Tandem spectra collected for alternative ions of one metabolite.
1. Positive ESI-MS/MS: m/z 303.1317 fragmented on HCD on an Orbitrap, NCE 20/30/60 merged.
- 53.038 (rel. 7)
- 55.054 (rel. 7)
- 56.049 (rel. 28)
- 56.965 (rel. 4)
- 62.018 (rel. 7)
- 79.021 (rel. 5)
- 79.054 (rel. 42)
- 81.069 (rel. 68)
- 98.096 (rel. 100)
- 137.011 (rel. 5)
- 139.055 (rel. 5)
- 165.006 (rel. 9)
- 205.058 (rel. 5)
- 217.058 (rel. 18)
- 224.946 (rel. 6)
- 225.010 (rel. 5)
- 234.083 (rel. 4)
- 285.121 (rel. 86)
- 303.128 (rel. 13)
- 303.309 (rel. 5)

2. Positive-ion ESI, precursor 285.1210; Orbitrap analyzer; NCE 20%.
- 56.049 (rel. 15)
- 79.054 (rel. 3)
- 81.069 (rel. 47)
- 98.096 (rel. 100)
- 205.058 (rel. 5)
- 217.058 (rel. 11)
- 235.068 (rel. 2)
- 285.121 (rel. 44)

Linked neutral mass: 302.1244 from 303.1317 as [M+H]+; 302.1243 from 285.1210 as [M+H-H2O]+
Formula: C14H17F3N2O2
Fragments: from the [M+H]+ precursor, 285.121 C14H16F3N2O+; 98.096 C6H12N+; 81.069 C6H9+; 79.054 C6H7+; 56.049 C3H6N+
Smiles: O=C(NCCC(O)C1CC1)Nc1cccc(C(F)(F)F)c1
